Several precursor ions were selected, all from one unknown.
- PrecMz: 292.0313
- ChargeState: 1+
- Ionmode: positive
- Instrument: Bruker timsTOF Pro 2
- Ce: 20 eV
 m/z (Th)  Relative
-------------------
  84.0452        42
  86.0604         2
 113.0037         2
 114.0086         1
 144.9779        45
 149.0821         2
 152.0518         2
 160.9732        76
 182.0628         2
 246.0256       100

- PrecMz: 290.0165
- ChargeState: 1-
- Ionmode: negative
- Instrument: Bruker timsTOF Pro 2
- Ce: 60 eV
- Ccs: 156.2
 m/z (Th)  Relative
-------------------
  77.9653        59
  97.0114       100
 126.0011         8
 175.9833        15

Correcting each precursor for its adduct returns 291.0240 from 292.0313 as [M+H]+, 291.0238 from 290.0165 as [M-H]-.
FORMULA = C10H13NO5S2
FRAGMENTS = from the [M+H]+ precursor, 246.0256 C9H12NO3S2+, 160.9732 C5H5O2S2+, 144.9779 C5H5OS2+, 84.0452 C4H6NO+
SMILES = Cc1csc(S(=O)(=O)N2CCOC(C(=O)O)C2)c1
